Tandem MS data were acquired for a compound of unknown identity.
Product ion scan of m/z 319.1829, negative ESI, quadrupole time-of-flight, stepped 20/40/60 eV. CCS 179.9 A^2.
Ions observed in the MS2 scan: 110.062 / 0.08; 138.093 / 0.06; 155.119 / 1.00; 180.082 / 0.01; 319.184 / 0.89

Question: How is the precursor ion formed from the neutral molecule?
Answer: [M-H]-
Question: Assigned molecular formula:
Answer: C18H25FN2O2
Question: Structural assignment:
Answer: CCNC(=O)C1(NC(=O)CC(C)c2ccc(F)cc2)CCCC1
